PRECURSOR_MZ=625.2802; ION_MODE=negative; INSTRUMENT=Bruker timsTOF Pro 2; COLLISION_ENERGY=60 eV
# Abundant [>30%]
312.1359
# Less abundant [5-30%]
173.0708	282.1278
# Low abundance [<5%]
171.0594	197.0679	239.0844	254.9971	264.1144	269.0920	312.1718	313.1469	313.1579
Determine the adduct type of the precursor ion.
[2M-H]-
MONOISOTOPIC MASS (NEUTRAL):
313.1426
Molecular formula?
C17H19N3O3
Product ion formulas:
312.1359 C17H18N3O3-; 173.0708 C10H9N2O-
Translate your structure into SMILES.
O=C(NCc1cc(=O)[nH]c2ccccc12)C12CNCC1COC2
